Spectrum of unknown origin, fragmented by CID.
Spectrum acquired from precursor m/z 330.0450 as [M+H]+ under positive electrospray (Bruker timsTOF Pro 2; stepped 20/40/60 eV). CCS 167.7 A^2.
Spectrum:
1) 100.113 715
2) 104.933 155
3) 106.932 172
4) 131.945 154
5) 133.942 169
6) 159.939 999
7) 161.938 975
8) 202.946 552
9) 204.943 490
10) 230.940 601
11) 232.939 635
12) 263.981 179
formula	C12H16BrN3O3
smiles	CN(C(=O)Cn1cc(Br)c(=O)[nH]c1=O)C1CCCC1
